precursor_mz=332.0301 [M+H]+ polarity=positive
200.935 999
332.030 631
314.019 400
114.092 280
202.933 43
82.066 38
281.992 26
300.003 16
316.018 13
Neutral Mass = 331.0219
Formula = C13H15BrFNO3
Precursor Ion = C13H16BrFNO3+
Fragments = 314.019 C13H14BrFNO2+, 200.935 C7H3BrFO+, 114.092 C6H12NO+, 82.066 C5H8N+
Neutral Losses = H2O (water) to 314.019
Smiles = COC1CC(CO)N(C(=O)c2ccc(F)cc2Br)C1
Instrument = Bruker timsTOF Pro 2
Collision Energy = 20 eV
Ccs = 159.4
